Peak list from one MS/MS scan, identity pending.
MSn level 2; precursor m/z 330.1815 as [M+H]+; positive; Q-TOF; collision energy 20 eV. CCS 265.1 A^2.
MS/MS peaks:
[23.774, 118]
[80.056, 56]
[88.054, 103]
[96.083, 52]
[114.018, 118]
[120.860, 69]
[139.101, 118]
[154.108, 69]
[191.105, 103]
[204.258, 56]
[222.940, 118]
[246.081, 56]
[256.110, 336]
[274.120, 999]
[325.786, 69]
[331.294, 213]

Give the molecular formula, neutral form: C18H23N3O3. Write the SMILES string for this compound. Cc1cc(C(=O)NCc2cccc(C(=O)OC(C)(C)C)c2)n(C)n1.
